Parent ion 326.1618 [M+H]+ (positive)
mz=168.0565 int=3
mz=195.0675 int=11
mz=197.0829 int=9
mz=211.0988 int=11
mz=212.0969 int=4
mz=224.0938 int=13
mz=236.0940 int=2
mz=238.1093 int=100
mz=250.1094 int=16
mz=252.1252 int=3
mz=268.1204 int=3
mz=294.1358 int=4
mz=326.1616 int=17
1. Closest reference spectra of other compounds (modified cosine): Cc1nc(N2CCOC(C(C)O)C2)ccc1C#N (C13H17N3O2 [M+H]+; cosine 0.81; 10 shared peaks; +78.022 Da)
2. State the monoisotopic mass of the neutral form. 325.1539
3. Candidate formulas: C17H19N5O2 (+2.0 ppm), C13H24FNO7 (+2.6 ppm), C16H24ClN3O2 (-3.6 ppm), C13H25ClFN3O3 (-7.1 ppm), C11H24ClN5O4 (+8.7 ppm); 31 CHNOPSFCl formulas within 10 ppm
4. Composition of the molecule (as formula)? C17H19N5O2
5. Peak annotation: 250.1094 C14H12N5+; 238.1093 C13H12N5+; 224.0938 C12H10N5+
6. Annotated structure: C1COC(COC)CN1c1ncnc2c1ncn2-c1ccccc1
7. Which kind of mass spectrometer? Bruker timsTOF Pro 2
8. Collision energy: 40 eV
9. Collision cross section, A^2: 175.9
